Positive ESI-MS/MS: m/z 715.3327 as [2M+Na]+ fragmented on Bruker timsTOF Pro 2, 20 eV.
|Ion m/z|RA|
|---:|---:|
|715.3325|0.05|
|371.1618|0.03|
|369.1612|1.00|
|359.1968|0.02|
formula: C19H26N2O2S
